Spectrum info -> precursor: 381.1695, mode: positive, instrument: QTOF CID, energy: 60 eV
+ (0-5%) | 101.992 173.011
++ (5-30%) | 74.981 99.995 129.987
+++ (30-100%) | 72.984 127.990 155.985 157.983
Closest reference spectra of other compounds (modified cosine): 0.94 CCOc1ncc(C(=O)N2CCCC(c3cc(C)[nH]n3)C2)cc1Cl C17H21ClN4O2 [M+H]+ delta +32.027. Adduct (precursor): [M+H]+. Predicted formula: C18H25ClN4O3. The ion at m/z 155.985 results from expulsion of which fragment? C12H23N3O. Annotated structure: CC(C)Oc1ncc(C(=O)NC(C)(C)c2noc(C(C)(C)C)n2)cc1Cl.
